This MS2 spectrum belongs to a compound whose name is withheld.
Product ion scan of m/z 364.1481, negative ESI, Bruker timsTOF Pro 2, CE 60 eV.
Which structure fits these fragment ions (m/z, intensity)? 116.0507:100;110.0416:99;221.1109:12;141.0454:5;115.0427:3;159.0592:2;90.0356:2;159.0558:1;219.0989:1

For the [M-H]- case the neutral comes to 364.1481 + 1.0073 = 365.1554 Da.
Mass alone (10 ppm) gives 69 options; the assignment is C21H20FN3O2, error +3.9 ppm, RDBE 13.
Fragment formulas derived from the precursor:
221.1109 C12H14FN2O-, loss of C9H5NO
141.0454 C9H5N2-, loss of C12H14FNO2
116.0507 C8H6N-, loss of C13H13FN2O2
115.0427 C8H5N-, loss of C13H14FN2O2
110.0416 C6H5FN-, loss of C15H14N2O2
Fragment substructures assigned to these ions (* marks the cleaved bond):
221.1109 *N1CCC(C(=O)Nc2ccc(F)cc2)CC1
116.0507 *c1cc2ccccc2[nH]1
115.0427 *c1cc2ccccc2[nH]1
110.0416 *Nc1ccc(F)cc1
Structure: O=C(Nc1ccc(F)cc1)C1CCN(C(=O)c2cc3ccccc3[nH]2)CC1 (C21H20FN3O2).
